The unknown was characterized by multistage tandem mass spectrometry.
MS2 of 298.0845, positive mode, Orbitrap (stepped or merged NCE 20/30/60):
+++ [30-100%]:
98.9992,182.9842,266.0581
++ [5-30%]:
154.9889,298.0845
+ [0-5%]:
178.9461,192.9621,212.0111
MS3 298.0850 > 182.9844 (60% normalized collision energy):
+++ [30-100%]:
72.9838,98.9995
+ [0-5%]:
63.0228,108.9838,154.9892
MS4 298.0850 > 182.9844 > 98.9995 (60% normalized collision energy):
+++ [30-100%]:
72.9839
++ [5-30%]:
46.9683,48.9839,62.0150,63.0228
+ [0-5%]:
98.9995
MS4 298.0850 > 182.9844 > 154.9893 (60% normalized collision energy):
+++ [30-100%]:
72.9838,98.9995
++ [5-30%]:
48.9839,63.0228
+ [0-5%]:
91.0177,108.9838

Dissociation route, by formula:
C14H17ClNO4+ -(C6H13NO)-> C8H4ClO3+ -(CO)-> C7H4ClO2+
1. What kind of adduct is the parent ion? [M+H]+
2. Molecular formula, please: C14H16ClNO4
3. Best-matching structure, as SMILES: COC1CCN(C(=O)c2ccc(C(=O)O)cc2Cl)CC1
